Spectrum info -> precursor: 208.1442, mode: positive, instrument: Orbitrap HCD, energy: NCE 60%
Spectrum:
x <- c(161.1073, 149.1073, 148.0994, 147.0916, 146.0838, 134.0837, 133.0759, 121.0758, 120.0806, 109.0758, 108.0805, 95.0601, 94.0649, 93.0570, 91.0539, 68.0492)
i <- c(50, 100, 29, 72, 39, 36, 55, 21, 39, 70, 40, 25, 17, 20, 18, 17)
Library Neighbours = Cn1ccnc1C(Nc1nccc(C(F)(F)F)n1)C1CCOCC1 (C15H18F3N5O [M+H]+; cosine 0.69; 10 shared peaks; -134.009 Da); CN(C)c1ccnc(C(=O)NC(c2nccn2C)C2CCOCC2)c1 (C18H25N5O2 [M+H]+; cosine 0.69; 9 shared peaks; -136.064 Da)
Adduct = [M+H]+
Formula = C11H17N3O
Groups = secondary amine, imidazole
Smiles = Cn1cnc2c1CCNC21CCOCC1
